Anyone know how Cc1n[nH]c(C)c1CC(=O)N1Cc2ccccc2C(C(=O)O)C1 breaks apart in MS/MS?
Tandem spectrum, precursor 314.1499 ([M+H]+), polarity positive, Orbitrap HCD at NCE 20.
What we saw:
109.076 [50] "C6H9N2+"
130.065 [2] "C9H8N+"
132.081 [28] "C9H10N+"
137.071 [12] "C7H9N2O+"
178.086 [70] "C10H12NO2+"
268.144 [27] "C16H18N3O+"
314.150 [100] "C17H20N3O3+"
